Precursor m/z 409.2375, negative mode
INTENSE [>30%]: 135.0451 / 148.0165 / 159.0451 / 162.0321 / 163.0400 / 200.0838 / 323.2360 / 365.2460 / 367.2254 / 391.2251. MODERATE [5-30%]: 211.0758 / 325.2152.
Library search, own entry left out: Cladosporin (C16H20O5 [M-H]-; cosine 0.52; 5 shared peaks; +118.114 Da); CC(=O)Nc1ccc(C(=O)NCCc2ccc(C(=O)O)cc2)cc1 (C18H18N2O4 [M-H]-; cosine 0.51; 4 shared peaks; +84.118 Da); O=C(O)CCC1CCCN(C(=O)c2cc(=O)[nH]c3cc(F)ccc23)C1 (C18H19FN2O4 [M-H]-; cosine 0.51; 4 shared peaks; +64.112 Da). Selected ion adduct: [M-H]-. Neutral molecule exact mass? 410.2457. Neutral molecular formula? C26H34O4. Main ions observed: 391.2251 C26H31O3-; 365.2460 C25H33O2-. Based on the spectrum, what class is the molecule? Benzenoids > Phenols > 1-hydroxy-4-unsubstituted benzenoids. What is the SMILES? Oc1cc(O)c2c(c1)CCCCCCCCCC=CCCCc1cc(O)c-2c(O)c1. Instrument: Orbitrap ID-X. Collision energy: NCE 60%.
